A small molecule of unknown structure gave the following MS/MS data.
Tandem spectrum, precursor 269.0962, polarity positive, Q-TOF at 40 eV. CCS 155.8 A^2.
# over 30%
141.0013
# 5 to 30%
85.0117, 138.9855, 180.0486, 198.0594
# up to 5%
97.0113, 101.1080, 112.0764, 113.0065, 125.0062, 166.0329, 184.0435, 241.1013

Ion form [M+H]+; neutral M computed as 269.0962 - 1.0073 = 268.0889.
Candidates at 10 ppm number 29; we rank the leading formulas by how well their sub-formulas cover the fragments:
C12H16N2O3S +2.8 ppm, 86%
C7H17ClN6OS +6.0 ppm, 13%
C9H17FN2O4S -1.4 ppm, 8%
C10H10F2N6O +1.9 ppm, 7%
Top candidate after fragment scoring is C12H16N2O3S at +2.8 ppm with RDBE 6.
Key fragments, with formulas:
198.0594 C9H12NO2S+, loss of C3H5NO
180.0486 C9H10NOS+, loss of C3H7NO2
141.0013 C6H5O2S+, loss of C6H12N2O
138.9855 C6H3O2S+, loss of C6H14N2O
113.0065 C5H5OS+, loss of C7H12N2O2
97.0113 C5H5S+, loss of C7H12N2O3
85.0117 C4H5S+, loss of C8H12N2O3
Likely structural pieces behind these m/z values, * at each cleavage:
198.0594 *N(Cc1ccsc1C(=O)O)C(*)(C)C
141.0013 *Cc1ccsc1C(=O)O
138.9855 *Cc1ccsc1C(=O)O
113.0065 *C(=O)c1sccc1*
Structure: CC1(C)C(=O)NCCN1Cc1ccsc1C(=O)O (C12H16N2O3S).
